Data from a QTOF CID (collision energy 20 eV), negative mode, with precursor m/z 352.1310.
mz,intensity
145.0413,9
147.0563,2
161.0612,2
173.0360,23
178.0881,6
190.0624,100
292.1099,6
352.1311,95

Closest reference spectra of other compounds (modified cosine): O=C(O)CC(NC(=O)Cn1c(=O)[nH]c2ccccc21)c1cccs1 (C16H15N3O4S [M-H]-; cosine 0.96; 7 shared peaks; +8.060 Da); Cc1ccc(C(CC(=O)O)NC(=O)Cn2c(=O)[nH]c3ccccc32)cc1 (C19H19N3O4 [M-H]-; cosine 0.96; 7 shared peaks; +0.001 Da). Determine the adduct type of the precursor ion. [M-H]-. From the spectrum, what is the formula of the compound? C19H19N3O4. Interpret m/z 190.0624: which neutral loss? C10H10O2. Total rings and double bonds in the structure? 12. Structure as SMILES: Cc1ccccc1C(CC(=O)O)NC(=O)Cn1c(=O)[nH]c2ccccc21.
